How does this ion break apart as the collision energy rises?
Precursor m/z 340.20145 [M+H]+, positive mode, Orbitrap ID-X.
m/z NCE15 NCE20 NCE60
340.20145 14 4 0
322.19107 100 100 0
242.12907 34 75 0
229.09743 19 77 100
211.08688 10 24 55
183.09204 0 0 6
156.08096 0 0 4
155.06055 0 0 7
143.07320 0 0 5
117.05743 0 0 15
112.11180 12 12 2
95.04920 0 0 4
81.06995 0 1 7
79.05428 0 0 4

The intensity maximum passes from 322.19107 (C20H24N3O+) at low energy to 229.09743 (C13H13N2O2+) at high energy.
{"fragments": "322.19107 C20H24N3O+; 242.12907 C14H16N3O+; 229.09743 C13H13N2O2+; 211.08688 C13H11N2O+; 112.11180 C7H14N+", "formula": "C20H25N3O2", "smiles": "n1c(C(=O)N(C)CC2(O)CCCC2)c2c(n1-c1ccccc1)CCC2"}
